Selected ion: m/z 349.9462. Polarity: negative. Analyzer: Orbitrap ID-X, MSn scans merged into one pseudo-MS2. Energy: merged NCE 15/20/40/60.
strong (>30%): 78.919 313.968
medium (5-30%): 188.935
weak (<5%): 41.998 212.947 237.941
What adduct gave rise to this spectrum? [M+Cl]-
What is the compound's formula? C9H7BrFN5O2
Assigned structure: Nc1nonc1C(=Nc1ccc(F)c(Br)c1)NO
Q: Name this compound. IDO-IN-1
